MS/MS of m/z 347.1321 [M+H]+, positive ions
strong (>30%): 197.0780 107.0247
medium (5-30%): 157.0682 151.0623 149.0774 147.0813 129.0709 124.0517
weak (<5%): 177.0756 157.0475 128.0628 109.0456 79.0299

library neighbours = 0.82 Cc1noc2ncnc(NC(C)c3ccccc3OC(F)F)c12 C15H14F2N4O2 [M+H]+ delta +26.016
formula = C17H16F2N4O2
smiles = Cc1noc2ncnc(NC3CCCc4cc(OC(F)F)ccc43)c12
name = N-[6-(difluoromethoxy)-1,2,3,4-tetrahydronaphthalen-1-yl]-3-methyl-[1,2]oxazolo[5,4-d]pyrimidin-4-amine
instrument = Bruker timsTOF Pro 2
collision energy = 40 eV
ccs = 183.1
